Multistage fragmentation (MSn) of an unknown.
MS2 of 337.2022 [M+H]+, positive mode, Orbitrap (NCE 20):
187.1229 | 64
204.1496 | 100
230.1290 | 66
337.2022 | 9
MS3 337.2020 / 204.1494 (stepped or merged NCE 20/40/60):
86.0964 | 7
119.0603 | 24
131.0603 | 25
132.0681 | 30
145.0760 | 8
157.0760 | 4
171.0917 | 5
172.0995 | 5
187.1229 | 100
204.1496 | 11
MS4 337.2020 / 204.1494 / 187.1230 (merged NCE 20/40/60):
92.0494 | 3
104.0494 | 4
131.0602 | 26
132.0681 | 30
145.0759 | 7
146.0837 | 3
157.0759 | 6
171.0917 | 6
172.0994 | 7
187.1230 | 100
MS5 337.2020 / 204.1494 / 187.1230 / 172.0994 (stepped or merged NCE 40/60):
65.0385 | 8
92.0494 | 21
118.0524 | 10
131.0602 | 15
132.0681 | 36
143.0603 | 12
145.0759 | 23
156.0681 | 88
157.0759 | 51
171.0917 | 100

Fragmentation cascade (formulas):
C20H25N4O+, minus C8H7NO gives C12H18N3+, minus H3N gives C12H15N2+, minus CH3 gives C11H12N2+
1. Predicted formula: C20H24N4O
2. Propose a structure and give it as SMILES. CCC(C)C(NC(=O)NCc1ccccc1)c1nc2ccccc2[nH]1
